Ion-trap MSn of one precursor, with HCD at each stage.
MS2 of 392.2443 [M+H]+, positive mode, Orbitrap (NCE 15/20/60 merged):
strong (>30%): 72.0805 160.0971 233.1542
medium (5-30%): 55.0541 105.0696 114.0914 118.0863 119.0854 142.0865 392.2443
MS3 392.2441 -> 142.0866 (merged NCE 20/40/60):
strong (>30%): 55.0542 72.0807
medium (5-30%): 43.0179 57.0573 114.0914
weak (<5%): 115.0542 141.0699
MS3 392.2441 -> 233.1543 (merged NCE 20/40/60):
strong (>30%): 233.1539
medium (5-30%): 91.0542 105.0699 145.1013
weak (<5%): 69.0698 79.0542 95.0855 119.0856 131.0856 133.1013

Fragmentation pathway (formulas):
C22H34NO5+ -(C15H22O3)-> C7H12NO2+
C22H34NO5+ -(C7H13NO3)-> C15H21O2+
{"formula": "C22H33NO5", "class": "Organoheterocyclic compounds > Naphthofurans", "np_class": "Terpenoids; Sesquiterpenoids", "smiles": "CC(=O)NC(C(=O)OC1CCC(C)(C)C2CC=C3C(=O)OCC3C12C)C(C)C", "name": "Berkedrimane A", "reported_from": "Penicillium solitum"}
